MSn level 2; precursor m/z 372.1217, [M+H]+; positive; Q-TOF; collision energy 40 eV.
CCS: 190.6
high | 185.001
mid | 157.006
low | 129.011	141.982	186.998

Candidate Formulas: C10H19ClF5N5O2 (-0.9 ppm), C17H22ClNO6 (+2.3 ppm), C15H21ClF3NO4 (+8.9 ppm), C13H23ClF5NOS (+9.5 ppm), C12H23F5NO2PS (+10.0 ppm); 108 CHNOPSFCl formulas within 10 ppm
Formula: C17H22ClNO6
Fragments: 185.001 C8H6ClO3+; 157.006 C7H6ClO2+
Smiles: COc1cc(C(=O)N2CCOCC2C(=O)O)cc(Cl)c1OCC(C)C
